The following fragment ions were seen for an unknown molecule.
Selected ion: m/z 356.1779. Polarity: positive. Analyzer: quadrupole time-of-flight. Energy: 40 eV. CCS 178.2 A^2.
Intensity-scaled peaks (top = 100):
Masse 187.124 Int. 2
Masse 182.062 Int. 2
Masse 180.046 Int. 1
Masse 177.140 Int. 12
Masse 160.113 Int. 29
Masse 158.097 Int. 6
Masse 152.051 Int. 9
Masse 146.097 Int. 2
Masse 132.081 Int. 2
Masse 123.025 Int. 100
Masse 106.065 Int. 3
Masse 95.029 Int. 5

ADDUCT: [M+H]+
NEUTRAL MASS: 355.1696
PRECURSOR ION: C20H23FN3O2+
FRAGMENTS: 152.051 C8H7FNO+, 123.025 C7H4FO+, 95.029 C6H4F+
FORMULA: C20H22FN3O2
RDBE: 11
GROUPS: amide, aniline nitrogen, benzene ring, pyrrolidine, aryl fluoride
SMILES: O=C(CNC(=O)c1ccccc1F)NCC1CCN(c2ccccc2)C1
NAME: 2-[(2-fluorophenyl)formamido]-N-[(1-phenylpyrrolidin-3-yl)methyl]acetamide
